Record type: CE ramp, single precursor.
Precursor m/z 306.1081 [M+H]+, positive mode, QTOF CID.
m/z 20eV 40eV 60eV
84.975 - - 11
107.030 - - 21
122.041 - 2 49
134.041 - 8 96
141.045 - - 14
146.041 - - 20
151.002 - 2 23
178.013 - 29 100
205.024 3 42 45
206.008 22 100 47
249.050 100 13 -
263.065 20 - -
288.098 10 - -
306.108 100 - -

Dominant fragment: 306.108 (C15H17FN3OS+) at low energy, 178.013 (C9H5FNS+) at high energy.
Question: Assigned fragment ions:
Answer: 263.065 C13H12FN2OS+, 249.050 C12H10FN2OS+, 206.008 C10H5FNOS+, 205.024 C10H6FN2S+, 178.013 C9H5FNS+
Question: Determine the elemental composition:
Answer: C15H16FN3OS
Question: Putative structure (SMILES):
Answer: CC1CN(C(=O)c2csc(-c3ccccc3F)n2)CCN1
Question: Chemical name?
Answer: 1-[2-(2-fluorophenyl)-1,3-thiazole-4-carbonyl]-3-methylpiperazine
